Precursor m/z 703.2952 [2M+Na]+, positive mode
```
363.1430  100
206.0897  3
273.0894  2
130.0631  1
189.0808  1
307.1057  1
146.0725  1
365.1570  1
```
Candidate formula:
C18H20N4O3
Report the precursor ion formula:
C36H40N8NaO6+
Annotated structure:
COC1CC(c2nc(C)no2)N(C(=O)Cn2ccc3ccccc32)C1
Instrument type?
Bruker timsTOF Pro 2
CE:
60 eV
Collision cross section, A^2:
244.8
